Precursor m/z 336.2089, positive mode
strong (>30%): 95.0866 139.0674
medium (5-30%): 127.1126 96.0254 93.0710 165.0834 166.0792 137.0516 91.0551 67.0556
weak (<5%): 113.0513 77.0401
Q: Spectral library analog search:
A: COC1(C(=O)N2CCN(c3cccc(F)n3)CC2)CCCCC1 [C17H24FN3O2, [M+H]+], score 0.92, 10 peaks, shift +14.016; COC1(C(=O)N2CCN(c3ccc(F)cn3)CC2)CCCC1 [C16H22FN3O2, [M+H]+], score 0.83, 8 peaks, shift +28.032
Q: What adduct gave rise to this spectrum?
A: [M+H]+
Q: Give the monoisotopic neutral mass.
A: 335.2009
Q: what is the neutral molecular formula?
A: C18H26FN3O2
Q: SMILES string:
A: COC1(C(=O)N2CCN(c3cccc(F)n3)CC2)CCCCCC1
Q: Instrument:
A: Bruker timsTOF Pro 2
Q: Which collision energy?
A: 60 eV
Q: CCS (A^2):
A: 179.6
